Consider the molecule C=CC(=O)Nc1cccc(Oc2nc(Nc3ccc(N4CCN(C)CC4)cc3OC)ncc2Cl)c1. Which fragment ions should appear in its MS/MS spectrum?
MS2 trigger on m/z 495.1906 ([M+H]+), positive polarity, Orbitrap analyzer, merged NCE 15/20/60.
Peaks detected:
mz,intensity,formula
55.018,16,C3H3O+
56.049,9,C3H6N+
58.065,41,C3H8N+
70.065,41,C4H8N+
71.073,13,C4H9N+
72.080,10,C4H10N+
97.076,6,C5H9N2+
136.076,7,C8H10NO+
146.060,11,C9H8NO+
148.076,8,C9H10NO+
149.083,12,
162.091,9,C10H12NO+
191.118,14,C11H15N2O+
259.039,8,
261.055,6,
495.191,100,C25H28ClN6O3+
